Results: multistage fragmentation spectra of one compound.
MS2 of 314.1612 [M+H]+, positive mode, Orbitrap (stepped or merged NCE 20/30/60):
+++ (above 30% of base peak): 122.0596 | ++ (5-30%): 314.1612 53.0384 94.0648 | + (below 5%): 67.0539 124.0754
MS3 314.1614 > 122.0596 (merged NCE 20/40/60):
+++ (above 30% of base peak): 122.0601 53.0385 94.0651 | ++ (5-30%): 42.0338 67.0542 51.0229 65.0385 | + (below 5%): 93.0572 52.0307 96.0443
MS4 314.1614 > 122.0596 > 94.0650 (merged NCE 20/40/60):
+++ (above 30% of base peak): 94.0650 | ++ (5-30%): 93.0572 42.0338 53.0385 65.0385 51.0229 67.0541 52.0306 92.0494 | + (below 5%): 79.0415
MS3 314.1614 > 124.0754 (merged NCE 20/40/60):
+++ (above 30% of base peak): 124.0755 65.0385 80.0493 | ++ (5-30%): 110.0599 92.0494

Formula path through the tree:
C16H20N5O2+ -(C9H12N4O)-> C7H8NO+ -(CO)-> C6H8N+
C16H20N5O2+ -(C9H10N4O)-> C7H10NO+
What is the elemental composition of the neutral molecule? C16H19N5O2
Annotated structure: COc1ccc(CN2CCC(NC(=O)c3cnccn3)C2)cn1
State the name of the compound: N-{1-[(6-METHOXYPYRIDIN-3-YL)METHYL]PYRROLIDIN-3-YL}PYRAZINE-2-CARBOXAMIDE
